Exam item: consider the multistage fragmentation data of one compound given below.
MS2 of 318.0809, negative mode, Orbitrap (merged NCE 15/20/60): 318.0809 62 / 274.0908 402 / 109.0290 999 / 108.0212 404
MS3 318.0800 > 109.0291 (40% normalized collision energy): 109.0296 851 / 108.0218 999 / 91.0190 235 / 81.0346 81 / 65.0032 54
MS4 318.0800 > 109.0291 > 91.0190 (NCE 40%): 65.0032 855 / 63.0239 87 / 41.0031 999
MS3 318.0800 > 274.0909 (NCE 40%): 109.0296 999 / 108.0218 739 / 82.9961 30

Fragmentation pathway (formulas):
C16H16NO4S- -(C10H11NO2S)-> C6H5O2- -(H2O)-> C6H3O-
C16H16NO4S- -(CO2)-> C15H16NO2S-
1. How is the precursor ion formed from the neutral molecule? [M-H]-
2. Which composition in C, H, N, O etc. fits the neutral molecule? C16H17NO4S
3. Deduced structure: CN(CC1COc2ccccc2O1)C(C(=O)O)c1ccsc1
